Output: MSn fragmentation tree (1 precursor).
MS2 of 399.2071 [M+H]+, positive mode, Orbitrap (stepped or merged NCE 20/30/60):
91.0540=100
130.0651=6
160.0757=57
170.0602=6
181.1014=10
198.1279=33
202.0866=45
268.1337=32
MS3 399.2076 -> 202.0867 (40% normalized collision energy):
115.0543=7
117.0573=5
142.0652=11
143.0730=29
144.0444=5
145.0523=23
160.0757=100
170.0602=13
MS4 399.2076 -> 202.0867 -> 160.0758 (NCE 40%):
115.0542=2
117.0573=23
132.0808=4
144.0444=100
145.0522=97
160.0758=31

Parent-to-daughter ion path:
C26H27N2O2+ -(C14H15N)-> C12H12NO2+ -(C2H2O)-> C10H10NO+
Molecular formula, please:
C26H26N2O2
Which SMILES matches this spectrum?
COC(=O)C(Cc1c[nH]c2ccccc12)N(Cc1ccccc1)Cc1ccccc1
Substance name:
TRPM8 antagonist 2
